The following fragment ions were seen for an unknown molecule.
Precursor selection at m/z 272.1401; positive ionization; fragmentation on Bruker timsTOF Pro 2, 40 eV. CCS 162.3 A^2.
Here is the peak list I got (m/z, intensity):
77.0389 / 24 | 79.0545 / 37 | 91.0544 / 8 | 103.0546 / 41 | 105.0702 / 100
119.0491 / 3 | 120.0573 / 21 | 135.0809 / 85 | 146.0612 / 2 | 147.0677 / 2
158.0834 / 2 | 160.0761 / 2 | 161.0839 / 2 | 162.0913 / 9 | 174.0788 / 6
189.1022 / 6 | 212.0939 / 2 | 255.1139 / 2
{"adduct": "[M+H]+", "neutral_mass": "271.1321", "precursor_ion": "C15H18N3O2+", "fragments": "135.0809 C9H11O+; 105.0702 C8H9+; 103.0546 C8H7+", "diagnostic_ions": "91.0544 = benzyl/tropylium, 77.0389 = phenyl", "formula": "C15H17N3O2", "rdbe": "9", "groups": "methoxy; aniline nitrogen; nitrile; benzene ring", "smiles": "CCc1nc(C#N)c(NCCc2ccc(OC)cc2)o1"}
